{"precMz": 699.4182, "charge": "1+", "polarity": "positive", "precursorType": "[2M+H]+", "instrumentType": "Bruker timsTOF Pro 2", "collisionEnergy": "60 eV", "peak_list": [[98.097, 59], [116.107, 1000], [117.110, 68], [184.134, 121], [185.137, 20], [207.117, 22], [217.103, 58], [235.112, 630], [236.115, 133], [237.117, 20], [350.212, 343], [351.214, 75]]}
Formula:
C23H27NO2
Assign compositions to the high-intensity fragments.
350.212 C23H28NO2+; 235.112 C17H15O+; 217.103 C17H13+; 184.134 C10H18NO2+; 116.107 C6H14NO+; 98.097 C6H12N+
SMILES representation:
O=C(CCCc1ccc2c(c1)-c1ccccc1C2)N1CCC(CO)CC1
